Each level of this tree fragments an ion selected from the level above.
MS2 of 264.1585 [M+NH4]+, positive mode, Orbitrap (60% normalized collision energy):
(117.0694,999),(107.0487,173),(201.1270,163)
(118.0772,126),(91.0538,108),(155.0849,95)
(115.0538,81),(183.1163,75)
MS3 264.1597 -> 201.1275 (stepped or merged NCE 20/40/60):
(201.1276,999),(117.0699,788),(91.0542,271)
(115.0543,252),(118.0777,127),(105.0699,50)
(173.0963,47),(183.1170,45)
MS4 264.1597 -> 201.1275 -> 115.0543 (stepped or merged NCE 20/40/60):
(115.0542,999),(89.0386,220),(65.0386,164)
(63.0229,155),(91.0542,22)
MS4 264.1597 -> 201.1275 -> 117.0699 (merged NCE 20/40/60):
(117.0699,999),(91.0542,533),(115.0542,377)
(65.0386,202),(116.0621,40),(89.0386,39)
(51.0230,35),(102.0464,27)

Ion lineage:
C15H22NO3+ -(CH5NO2)-> C14H17O+ -(C5H10O)-> C9H7+
C15H22NO3+ -(CH5NO2)-> C14H17O+ -(C5H8O)-> C9H9+
1. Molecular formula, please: C15H18O3
2. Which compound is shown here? Loxoprofen
3. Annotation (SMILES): CC(C(=O)O)c1ccc(CC2CCCC2=O)cc1
